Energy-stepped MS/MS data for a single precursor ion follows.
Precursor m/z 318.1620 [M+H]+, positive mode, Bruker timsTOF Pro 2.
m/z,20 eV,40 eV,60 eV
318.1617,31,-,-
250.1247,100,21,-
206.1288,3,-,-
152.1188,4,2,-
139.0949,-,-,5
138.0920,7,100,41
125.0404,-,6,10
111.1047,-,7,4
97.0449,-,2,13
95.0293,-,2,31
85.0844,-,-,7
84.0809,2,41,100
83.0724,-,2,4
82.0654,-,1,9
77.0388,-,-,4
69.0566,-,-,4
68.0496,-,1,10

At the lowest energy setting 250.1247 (C14H17FNO2+) is the base peak; at the highest, 84.0809 (C5H10N+) is.
{"fragments": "250.1247 C14H17FNO2+; 97.0449 C6H6F+; 95.0293 C6H4F+; 84.0809 C5H10N+", "formula": "C17H20FN3O2", "smiles": "O=C(CCOc1cccc(F)c1)N1CCCC1Cn1cccn1"}
